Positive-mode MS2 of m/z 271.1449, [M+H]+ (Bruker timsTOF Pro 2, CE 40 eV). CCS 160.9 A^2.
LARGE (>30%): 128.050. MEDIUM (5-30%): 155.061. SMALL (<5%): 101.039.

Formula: C16H18N2O2
Smiles: CC1COCC(C)N1C(=O)c1nccc2ccccc12
